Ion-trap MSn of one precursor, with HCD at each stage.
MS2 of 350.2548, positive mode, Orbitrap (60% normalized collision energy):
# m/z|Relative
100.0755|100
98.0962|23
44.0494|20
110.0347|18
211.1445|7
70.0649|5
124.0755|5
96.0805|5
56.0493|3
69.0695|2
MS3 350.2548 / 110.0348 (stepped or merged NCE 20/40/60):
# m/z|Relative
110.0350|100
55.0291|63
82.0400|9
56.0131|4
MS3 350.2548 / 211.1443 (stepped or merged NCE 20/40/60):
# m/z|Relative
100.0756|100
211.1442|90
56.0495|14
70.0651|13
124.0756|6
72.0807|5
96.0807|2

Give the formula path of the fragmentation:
C18H32N5O2+, minus C14H28N2O gives C4H4N3O+
C18H32N5O2+, minus C7H13N3 gives C11H19N2O2+
Name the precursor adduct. [M+H]+. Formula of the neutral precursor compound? C18H31N5O2. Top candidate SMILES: CC(C)(C)n1cc(NC(=O)N2CCCC(CN3CCOCC3)C2)cn1. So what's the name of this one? (3S)-N-(1-tert-butyl-1H-pyrazol-4-yl)-3-[(morpholin-4-yl)methyl]piperidine-1-carboxamide.
